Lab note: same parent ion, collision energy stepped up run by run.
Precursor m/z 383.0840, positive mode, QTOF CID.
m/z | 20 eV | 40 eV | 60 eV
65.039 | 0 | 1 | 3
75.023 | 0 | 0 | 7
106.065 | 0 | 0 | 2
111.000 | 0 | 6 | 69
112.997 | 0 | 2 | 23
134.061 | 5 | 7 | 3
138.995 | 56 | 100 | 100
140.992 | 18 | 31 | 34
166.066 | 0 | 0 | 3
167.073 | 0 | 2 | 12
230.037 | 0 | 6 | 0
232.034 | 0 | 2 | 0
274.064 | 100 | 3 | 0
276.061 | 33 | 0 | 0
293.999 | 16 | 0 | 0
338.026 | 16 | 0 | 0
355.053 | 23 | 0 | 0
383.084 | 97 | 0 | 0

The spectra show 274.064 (C15H13ClNO2+) as the strongest signal at low energy, with 138.995 (C7H4ClO+) taking its place at high energy.
Adduct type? [M+H]+
Product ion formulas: 355.053 C15H16ClN2O4S+, 338.026 C15H13ClNO4S+, 293.999 C13H9ClNO3S+, 274.064 C15H13ClNO2+, 138.995 C7H4ClO+, 111.000 C6H4Cl+
Determine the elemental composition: C17H19ClN2O4S
Canonical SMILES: CCOc1ccc(NC(=O)c2ccccc2Cl)cc1S(=O)(=O)N(C)C
